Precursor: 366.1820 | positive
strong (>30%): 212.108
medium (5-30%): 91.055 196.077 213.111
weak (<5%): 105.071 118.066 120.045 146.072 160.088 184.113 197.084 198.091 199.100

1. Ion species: [M+H]+
2. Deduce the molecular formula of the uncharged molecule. C21H23N3O3
3. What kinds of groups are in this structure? aniline nitrogen; benzene ring
4. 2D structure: CN(Cc1noc(C2CCOCC2)n1)c1ccccc1Oc1ccccc1
5. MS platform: Bruker timsTOF Pro 2
6. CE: 40 eV
7. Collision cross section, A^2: 190.2
